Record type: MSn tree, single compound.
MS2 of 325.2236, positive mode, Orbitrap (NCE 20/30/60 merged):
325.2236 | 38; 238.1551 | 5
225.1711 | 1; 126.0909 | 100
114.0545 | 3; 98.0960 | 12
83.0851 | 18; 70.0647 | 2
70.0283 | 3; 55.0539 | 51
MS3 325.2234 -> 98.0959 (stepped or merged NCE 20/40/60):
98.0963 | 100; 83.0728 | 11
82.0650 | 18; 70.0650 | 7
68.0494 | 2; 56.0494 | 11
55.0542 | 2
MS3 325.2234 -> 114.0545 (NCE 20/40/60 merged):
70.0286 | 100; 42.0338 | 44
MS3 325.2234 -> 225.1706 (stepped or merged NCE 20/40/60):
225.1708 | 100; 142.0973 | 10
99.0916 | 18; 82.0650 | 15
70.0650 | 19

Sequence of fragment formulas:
C16H29N4O3+ -(C10H17N3O3)-> C6H12N+
C16H29N4O3+ -(C11H21N3O)-> C5H8NO2+
C16H29N4O3+ -(C5H8O2)-> C11H21N4O+
- Adduct: [M+H]+
- Formula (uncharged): C16H28N4O3
- In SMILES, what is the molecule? O=C(N1CCCCCC1)N1CCN(C(=O)N2CCOCC2)CC1
